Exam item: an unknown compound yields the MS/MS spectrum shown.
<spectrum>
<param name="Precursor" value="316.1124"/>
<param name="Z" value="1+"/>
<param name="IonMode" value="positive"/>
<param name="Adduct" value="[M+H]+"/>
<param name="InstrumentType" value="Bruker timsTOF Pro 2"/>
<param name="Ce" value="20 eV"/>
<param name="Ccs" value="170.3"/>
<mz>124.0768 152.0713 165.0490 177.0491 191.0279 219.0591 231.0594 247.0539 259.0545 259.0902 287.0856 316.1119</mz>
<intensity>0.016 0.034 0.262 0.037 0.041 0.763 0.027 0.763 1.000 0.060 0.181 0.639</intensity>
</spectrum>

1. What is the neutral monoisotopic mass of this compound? 315.1041
2. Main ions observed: 287.0856 C15H15N2O2S+, 259.0545 C13H11N2O2S+, 247.0539 C12H11N2O2S+, 219.0591 C11H11N2OS+, 165.0490 C8H9N2S+
3. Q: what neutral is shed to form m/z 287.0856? CH3N
4. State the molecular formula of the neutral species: C16H17N3O2S
5. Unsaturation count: 10
6. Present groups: lactam; benzene ring; thiazole
7. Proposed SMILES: N1(C2CC2)CC(C(=O)N=c2sc3ccccc3n2C)CC1=O
8. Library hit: 1-cyclopropyl-N-(3-methyl-2,3-dihydro-1,3-benzothiazol-2-ylidene)-5-oxopyrrolidine-3-carboxamide
